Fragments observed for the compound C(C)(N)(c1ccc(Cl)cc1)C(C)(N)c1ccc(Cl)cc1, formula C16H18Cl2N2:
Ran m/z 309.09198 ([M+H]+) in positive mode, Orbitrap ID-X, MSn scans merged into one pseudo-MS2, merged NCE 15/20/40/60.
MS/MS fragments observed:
       m/z  INTENSITY      label
================================
 125.01510         20    C7H6Cl+
 130.06501         10
 138.01043          4   C7H5ClN+
 140.02606          8   C7H7ClN+
 144.08064          6   C10H10N+
 145.08847         28   C10H11N+
 153.04639          9
 163.03086          6   C10H8Cl+
 180.05749          5 C10H11ClN+
 189.06978          4
 225.04665         10
 240.07006          5  C16H13Cl+
 241.06532          4 C15H12ClN+
 276.03434          5 C15H12Cl2N+
 277.04215         20 C15H13Cl2N+
 292.06555        100 C16H16Cl2N+
